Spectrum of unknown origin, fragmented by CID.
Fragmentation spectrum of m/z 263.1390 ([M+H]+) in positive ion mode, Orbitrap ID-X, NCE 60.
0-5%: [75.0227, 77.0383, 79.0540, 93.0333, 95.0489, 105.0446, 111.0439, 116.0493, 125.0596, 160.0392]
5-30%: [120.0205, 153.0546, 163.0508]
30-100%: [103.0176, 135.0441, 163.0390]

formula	C14H18N2O3
smiles	NC1CCN(C(=O)c2ccc(C(=O)OC)cc2)CC1
